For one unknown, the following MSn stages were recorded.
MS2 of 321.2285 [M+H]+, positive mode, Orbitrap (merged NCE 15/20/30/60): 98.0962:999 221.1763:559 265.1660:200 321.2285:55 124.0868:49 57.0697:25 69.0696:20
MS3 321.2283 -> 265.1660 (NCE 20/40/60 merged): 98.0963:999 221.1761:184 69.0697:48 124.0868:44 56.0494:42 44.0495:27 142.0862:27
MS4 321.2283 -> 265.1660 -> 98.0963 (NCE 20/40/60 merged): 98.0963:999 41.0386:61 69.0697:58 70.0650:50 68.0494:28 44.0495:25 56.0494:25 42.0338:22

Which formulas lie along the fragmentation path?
C17H29N4O2+ -(C4H8)-> C13H21N4O2+ -(C7H9N3O2)-> C6H12N+
Question: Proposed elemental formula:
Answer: C17H28N4O2
Question: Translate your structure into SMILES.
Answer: Cc1cnc(N(C)CC2CCN(C(=O)OC(C)(C)C)CC2)nc1
